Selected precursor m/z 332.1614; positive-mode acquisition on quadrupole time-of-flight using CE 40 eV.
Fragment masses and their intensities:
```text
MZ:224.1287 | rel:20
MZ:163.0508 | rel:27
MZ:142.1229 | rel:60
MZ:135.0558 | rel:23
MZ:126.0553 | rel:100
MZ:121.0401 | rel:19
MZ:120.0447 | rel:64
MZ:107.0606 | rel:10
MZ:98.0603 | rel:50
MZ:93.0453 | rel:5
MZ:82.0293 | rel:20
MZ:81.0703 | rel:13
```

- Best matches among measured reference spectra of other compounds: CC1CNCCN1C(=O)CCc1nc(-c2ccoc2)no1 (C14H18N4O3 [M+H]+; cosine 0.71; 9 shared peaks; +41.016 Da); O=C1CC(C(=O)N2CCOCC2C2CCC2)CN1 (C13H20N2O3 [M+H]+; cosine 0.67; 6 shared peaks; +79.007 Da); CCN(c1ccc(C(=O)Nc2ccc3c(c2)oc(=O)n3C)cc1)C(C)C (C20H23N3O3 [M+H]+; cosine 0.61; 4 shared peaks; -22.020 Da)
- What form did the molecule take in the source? [M+H]+
- What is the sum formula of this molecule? C17H21N3O4
- Which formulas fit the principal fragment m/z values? 142.1229 C8H16NO+; 126.0553 C6H8NO2+; 120.0447 C7H6NO+
- Ring/double-bond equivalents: 9
- Structure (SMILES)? O=C(CCc1nc(-c2ccco2)no1)N1CCOC2CCCCC21
